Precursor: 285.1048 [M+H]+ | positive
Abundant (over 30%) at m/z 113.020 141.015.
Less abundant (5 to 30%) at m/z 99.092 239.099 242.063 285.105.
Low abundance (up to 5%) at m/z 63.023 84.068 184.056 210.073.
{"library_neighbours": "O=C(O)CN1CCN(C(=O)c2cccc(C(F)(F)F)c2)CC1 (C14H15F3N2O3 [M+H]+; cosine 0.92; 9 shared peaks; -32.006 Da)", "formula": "C13H14F2N2O3", "smiles": "O=C(O)CN1CCN(C(=O)c2ccc(F)cc2F)CC1", "instrument": "Bruker timsTOF Pro 2", "collision_energy": "20/40/60 eV combined", "ccs": "165.9"}
